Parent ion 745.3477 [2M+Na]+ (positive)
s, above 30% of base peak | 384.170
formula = C22H23N3O2
precursor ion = C44H46N6NaO4+
instrument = Bruker timsTOF Pro 2
collision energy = 20 eV
ccs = 283.4
